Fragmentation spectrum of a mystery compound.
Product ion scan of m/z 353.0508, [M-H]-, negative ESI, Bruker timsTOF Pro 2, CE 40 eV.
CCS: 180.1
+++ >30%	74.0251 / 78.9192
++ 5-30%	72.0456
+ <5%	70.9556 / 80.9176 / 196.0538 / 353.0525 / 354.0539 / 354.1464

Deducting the [M-H]- adduct from the precursor gives 353.0508 + 1.0073 = 354.0581 Da.
The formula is C15H19BrN2O3 (+0.5 ppm, RDBE 7).
Explained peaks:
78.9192 Br-, loss of C15H18N2O3; bromide
74.0251 C2H4NO2-, loss of C13H14BrNO; glycinate
72.0456 C3H6NO-, loss of C12H12BrNO2
Structural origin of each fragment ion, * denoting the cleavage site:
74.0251 *NCC(=O)O
72.0456 *CNC(=O)C*
Note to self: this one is Cc1cc(C2CCCN2CC(=O)NCC(=O)O)ccc1Br, C15H19BrN2O3.
